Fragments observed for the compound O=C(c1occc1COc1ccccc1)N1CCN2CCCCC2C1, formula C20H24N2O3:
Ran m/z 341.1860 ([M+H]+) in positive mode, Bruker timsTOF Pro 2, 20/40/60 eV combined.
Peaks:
109.0290 322
137.1080 598
138.1157 733
141.1392 45
201.0557 56
247.1454 999
323.1766 47
341.1870 402
CCS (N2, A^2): 172.2
